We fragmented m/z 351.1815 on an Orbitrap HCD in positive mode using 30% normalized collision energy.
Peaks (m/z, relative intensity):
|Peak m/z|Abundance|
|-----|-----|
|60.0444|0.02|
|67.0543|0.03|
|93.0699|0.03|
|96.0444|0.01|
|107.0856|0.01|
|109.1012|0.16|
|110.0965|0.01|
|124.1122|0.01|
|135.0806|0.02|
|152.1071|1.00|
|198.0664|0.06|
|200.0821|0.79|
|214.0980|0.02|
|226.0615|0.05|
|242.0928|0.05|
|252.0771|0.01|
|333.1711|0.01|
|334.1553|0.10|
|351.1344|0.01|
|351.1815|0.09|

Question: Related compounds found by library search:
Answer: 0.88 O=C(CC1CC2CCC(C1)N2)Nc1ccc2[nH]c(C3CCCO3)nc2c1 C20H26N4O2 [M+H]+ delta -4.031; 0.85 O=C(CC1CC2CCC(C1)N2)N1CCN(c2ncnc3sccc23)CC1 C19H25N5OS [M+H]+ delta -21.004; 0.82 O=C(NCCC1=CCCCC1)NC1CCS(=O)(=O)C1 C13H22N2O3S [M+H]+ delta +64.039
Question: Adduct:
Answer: [M+H]+
Question: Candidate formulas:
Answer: C20H22N4O2 (-0.1 ppm), C13H27F4N2O2P (-1.2 ppm), C13H22N10S (-2.1 ppm), C19H26O6 (+3.7 ppm), C18H27N2O3P (-4.9 ppm); 24 CHNOPSFCl formulas within 5 ppm
Question: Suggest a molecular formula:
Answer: C20H22N4O2
Question: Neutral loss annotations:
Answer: H3N (ammonia) to 334.1553
Question: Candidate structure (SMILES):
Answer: o1cccc1-c1nc2ccc(NC(=O)CC3CC4CCC(C3)N4)cc2[nH]1
